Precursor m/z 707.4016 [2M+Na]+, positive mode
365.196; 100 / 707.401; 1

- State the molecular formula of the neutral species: C19H26N4O2
- Degrees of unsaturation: 9
- Instrument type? Bruker timsTOF Pro 2
- Collision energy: 20/40/60 eV combined
- CCS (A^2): 266.4
